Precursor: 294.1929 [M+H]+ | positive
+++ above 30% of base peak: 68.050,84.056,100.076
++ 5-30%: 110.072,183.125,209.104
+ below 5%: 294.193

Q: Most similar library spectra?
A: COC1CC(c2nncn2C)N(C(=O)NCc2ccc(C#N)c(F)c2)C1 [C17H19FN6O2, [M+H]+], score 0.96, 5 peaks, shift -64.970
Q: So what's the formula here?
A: C14H23N5O2
Q: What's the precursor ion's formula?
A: C14H24N5O2+
Q: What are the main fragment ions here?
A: 100.076 C5H10NO+; 84.056 C3H6N3+; 68.050 C4H6N+
Q: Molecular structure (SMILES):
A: CCC1CC1NC(=O)N1CC(OC)CC1c1nncn1C
Q: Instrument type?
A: Bruker timsTOF Pro 2
Q: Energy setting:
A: stepped 20/40/60 eV
Q: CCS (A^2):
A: 173.8
